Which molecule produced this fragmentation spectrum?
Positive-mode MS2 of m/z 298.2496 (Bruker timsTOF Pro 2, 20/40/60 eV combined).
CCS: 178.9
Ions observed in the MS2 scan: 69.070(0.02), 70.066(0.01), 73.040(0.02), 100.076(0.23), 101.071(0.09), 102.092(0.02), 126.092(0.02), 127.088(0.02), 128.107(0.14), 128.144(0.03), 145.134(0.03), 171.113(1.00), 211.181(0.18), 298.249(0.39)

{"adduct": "[M+H]+", "neutral_mass": "297.2416", "precursor_ion": "C16H32N3O2+", "fragments": "211.181 C12H23N2O+; 171.113 C8H15N2O2+; 100.076 C5H10NO+", "neutral_losses": "C4H9NO (morpholine) to 211.181", "diagnostic_ions": "100.076 = methylene-morpholinium", "formula": "C16H31N3O2", "rdbe": "3", "groups": "tertiary amine, urea, morpholine", "smiles": "C1CC(CC)CCC1NC(=O)NCCCN1CCOCC1"}
